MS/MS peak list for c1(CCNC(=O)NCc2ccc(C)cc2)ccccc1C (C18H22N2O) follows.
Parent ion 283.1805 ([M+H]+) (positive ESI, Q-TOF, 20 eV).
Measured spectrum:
strong (>30%): 105.071 119.086 136.113 283.181
weak (<5%): 179.119
Ion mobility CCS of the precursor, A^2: 164.6
